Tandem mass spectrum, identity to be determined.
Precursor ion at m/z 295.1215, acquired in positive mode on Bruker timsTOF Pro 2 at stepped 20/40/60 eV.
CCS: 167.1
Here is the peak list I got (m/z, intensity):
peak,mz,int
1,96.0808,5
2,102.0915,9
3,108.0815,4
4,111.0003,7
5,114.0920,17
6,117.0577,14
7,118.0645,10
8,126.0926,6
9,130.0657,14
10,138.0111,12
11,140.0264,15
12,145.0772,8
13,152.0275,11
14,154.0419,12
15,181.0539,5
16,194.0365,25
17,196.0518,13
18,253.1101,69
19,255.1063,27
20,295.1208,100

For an [M+H]+ ion, the uncharged species has mass 295.1215 - 1.0073 = 294.1142 Da.
33 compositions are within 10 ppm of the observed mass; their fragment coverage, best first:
C15H19ClN2O2 +2.4 ppm, 90%
C14H19N2O3P +3.0 ppm, 90%
C16H14N4O2 +8.7 ppm, 88%
The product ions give C15H19ClN2O2 and C14H19N2O3P the same support; formula: C15H19ClN2O2 (+2.4 ppm, RDBE 7).
Explained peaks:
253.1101 C13H18ClN2O+, loss of C2H2O
196.0518 C10H11ClNO+, loss of C5H9NO
194.0365 C10H9ClNO+, loss of C5H11NO
154.0419 C8H9ClN+, loss of C7H11NO2
140.0264 C7H7ClN+, loss of C8H13NO2
138.0111 C7H5ClN+, loss of C8H15NO2
130.0657 C9H8N+, loss of C6H12ClNO2
117.0577 C8H7N+, loss of C7H13ClNO2
114.0920 C6H12NO+, loss of C9H8ClNO
Fragment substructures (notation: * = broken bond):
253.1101 *C(CN(*)c1ccccc1Cl)NCC1(C)COC1
196.0518 *C1CC(=O)N(c2ccccc2Cl)C1
194.0365 *C1CC(=O)N(c2ccccc2Cl)C1
140.0264 *CN(*)c1ccccc1Cl
All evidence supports C15H19ClN2O2 with the connectivity CC1(CNC2CC(=O)N(c3ccccc3Cl)C2)COC1.
